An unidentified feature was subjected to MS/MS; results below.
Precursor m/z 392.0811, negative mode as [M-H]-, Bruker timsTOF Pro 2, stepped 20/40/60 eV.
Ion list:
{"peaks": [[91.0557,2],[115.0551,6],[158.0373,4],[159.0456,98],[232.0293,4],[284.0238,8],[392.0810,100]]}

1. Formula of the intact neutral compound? C21H16ClN3O3
2. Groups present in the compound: amide, benzene ring, pyrazole, aryl chloride
3. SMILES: Cc1ccc2oc(C(=O)Nc3ccnn3Cc3ccc(Cl)cc3)cc(=O)c2c1
4. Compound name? N-{1-[(4-chlorophenyl)methyl]-1H-pyrazol-5-yl}-6-methyl-4-oxo-4H-chromene-2-carboxamide
